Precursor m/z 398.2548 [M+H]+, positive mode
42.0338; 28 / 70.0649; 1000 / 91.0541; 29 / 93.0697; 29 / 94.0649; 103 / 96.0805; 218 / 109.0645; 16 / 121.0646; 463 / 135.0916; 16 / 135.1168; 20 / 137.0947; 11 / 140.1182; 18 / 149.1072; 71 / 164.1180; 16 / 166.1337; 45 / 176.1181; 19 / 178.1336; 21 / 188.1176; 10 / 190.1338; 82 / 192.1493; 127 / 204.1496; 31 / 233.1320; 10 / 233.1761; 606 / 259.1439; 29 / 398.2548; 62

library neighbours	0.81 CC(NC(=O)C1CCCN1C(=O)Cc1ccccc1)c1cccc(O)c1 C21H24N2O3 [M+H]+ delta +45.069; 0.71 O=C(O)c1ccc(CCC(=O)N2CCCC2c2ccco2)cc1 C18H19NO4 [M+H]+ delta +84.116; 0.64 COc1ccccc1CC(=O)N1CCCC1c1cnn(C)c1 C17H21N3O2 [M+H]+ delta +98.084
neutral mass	397.2478
formula	C22H31N5O2
precursor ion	C22H32N5O2+
diagnostic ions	91.0541 = benzyl/tropylium
groups	amide, methoxy, secondary amine, tertiary amine, benzene ring, piperidine, imidazole
smiles	C1NCCn2c(C)nc(C3CCN(CC(=O)NCc4ccccc4OC)CC3)c21
instrument	Orbitrap ID-X
collision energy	NCE 45
